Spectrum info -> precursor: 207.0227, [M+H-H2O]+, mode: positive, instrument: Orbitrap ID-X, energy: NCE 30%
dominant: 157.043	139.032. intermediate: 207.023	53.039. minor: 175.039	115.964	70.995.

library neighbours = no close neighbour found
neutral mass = 224.0256
candidate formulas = C7H2F2N6O (+0.8 ppm), C9H8N2O3S (+1.9 ppm), C6H9FN2O4S (-3.2 ppm); 9 CHNOPSFCl formulas within 5 ppm
formula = C9H8N2O3S
rdbe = 7
smiles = Cc1sc2ncc(C(=O)O)c(=O)n2c1C
